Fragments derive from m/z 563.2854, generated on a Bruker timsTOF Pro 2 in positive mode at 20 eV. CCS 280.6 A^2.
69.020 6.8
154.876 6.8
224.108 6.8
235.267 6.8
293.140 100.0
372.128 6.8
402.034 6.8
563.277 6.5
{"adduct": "[2M+Na]+", "formula": "C15H18N4O", "precursor_ion": "C30H36N8NaO2+", "rdbe": "9", "smiles": "Oc1ccc(CN2CCN(c3cccnn3)CC2)cc1"}
